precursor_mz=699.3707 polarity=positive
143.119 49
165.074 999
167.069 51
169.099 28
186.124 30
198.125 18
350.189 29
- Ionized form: [2M+H]+
- Assigned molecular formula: C18H27N3O2S
- Looking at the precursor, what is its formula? C36H55N6O4S2+
- Write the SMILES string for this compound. CCC(=O)N1CCC(NC(=O)NCc2cc3c(s2)CCCCC3)C1
- Which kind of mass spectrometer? Bruker timsTOF Pro 2
- CE: 40 eV
- Collision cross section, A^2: 257.4
